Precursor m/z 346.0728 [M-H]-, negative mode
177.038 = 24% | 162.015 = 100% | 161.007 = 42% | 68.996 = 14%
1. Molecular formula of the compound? C15H16F3NO3S
2. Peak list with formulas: 177.038 C10H9OS-, 161.007 C9H5OS-, 68.996 CF3-
3. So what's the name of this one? 5-methoxy-3-methyl-N-(4,4,4-trifluoro-3-hydroxybutyl)-1-benzothiophene-2-carboxamide
4. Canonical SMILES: OC(CCNC(=O)c1sc2ccc(OC)cc2c1C)C(F)(F)F
5. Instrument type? Bruker timsTOF Pro 2
6. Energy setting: 60 eV
7. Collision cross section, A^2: 187.9
